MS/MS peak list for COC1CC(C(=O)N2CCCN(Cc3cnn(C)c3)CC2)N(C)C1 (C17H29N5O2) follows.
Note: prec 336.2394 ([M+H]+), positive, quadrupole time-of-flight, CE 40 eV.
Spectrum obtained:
large	82.066 [C5H8N+] / 95.061 [C5H7N2+] / 114.092 [C6H12NO+]
medium	112.076 [C6H10NO+]
